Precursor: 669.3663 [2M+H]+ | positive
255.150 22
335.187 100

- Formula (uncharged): C20H22N4O
- What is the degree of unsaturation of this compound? 12
- Please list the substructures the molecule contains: amide; aniline nitrogen; benzene ring; imidazole
- Proposed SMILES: c1cc(NCc2ncc[nH]2)ccc1CC(=O)N(CC)c1ccccc1
- Instrument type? Bruker timsTOF Pro 2
- Which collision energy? 20 eV
- CCS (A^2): 264.4
